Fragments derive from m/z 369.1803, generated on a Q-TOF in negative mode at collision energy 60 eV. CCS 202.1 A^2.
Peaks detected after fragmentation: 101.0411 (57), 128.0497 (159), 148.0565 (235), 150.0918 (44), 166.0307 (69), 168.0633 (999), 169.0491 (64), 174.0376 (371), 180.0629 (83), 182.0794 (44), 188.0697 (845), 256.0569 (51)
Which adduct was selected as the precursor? [M-H]-
Formulas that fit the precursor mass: C21H29ClF2O (+0.2 ppm), C19H25F3N2O2 (+2.1 ppm), C18H36Cl2OS (+3.2 ppm), C16H26N4O6 (+6.3 ppm); 65 CHNOPSFCl formulas within 10 ppm
Deduce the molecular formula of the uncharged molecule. C19H25F3N2O2
Structure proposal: O=C(Nc1cccc(CCC(F)(F)F)c1)C1COCCN1C1CCCC1
